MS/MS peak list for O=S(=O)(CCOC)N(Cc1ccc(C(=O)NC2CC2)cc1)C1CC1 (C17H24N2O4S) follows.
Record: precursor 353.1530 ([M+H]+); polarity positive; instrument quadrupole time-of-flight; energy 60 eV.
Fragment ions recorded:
strong (>30%): 116.050 [C8H6N+]
medium (5-30%): 77.039 [C6H5+] 89.039 [C7H5+] 90.047 [C7H6+] 91.054 [C7H7+] 115.055 117.070 118.042 [C8H6O+] 127.055 [C10H7+] 128.061 [C10H8+] 129.064 130.066 [C9H8N+] 143.074 [C10H9N+] 144.080 [C10H10N+]
weak (<5%): 144.045 [C9H6NO+] 145.088
CCS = 190.1
